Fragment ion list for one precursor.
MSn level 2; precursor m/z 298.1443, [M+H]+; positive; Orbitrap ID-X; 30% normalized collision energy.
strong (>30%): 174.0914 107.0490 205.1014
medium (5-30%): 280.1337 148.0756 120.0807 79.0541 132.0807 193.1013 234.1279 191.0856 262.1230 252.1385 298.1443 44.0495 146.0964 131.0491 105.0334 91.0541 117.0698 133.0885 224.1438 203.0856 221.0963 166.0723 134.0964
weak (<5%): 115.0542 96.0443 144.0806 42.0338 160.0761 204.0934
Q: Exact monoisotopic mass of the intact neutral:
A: 297.1365
Q: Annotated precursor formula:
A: C18H20NO3+
Q: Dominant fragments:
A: 280.1337 C18H18NO2+; 205.1014 C16H13+; 174.0914 C11H12NO+; 148.0756 C9H10NO+; 132.0807 C9H10N+; 120.0807 C8H10N+; 107.0490 C7H7O+; 79.0541 C6H7+
Q: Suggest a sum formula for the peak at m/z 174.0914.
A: C11H12NO+
Q: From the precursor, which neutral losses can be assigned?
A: H2O (water) to 280.1337
Q: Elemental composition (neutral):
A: C18H19NO3
Q: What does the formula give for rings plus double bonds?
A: 10
Q: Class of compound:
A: Organoheterocyclic compounds > Pyrrolidines
Q: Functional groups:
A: lactam; alcohol; benzene ring
Q: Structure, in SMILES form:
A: c1ccccc1C1C(O)C(=O)N(C)C1C(O)c1ccccc1
Q: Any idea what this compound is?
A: L-Clausenamide
